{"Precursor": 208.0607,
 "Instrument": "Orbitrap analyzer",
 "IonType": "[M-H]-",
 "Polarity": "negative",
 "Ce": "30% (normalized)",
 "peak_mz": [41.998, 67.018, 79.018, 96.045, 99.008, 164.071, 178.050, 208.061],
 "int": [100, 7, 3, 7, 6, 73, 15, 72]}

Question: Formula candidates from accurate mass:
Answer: C5H12ClN5O2 (+0.1 ppm), C11H12FNS (+2.5 ppm), C8H13F2NOS (-2.9 ppm), C10H11NO4 (-4.0 ppm)
Question: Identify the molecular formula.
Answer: C10H11NO4
Question: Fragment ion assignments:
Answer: 178.050 C9H8NO3-, 164.071 C9H10NO2-, 99.008 C4H3O3-, 96.045 C5H6NO-, 67.018 C4H3O-, 41.998 CNO-
Question: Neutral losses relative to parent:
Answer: CH2O (formaldehyde) to 178.050, CO2 (carbon dioxide) to 164.071
Question: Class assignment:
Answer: Pyrrolidines
Question: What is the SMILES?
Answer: O=C(O)C1CC(=O)N(Cc2ccco2)C1
